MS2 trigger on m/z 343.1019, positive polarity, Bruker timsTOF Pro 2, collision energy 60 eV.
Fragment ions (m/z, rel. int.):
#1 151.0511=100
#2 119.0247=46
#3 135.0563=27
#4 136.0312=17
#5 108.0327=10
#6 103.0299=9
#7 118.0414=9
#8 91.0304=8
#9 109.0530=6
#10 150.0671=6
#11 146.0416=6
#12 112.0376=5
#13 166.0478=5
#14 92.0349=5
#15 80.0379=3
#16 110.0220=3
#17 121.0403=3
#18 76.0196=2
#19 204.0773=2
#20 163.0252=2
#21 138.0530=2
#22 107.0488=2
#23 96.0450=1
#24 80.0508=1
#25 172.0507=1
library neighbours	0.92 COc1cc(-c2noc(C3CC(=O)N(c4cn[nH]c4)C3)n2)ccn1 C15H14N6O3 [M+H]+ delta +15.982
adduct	[M+H]+
formula	C14H13F3N4O3
smiles	COc1cc(-c2noc(C3CC(=O)N(CC(F)(F)F)C3)n2)ccn1
name	4-[3-(2-methoxypyridin-4-yl)-1,2,4-oxadiazol-5-yl]-1-(2,2,2-trifluoroethyl)pyrrolidin-2-one
